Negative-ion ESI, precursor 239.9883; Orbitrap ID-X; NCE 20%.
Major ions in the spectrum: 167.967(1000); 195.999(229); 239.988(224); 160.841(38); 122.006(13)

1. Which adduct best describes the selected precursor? [M-H]-
2. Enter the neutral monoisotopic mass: 240.9964
3. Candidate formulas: C6H6F3N3S2 (+0.2 ppm), C9H8NO3PS (-2.8 ppm), C10H8ClNO2S (-3.5 ppm); 10 CHNOPSFCl formulas within 5 ppm
4. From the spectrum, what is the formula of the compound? C10H8ClNO2S
5. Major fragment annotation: 195.999 C9H7ClNS-, 167.967 C7H3ClNS-
6. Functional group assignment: carboxylic acid; benzene ring; thiazole; aryl chloride
7. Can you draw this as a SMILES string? c1(Cl)ccc2sc(CCC(=O)O)nc2c1
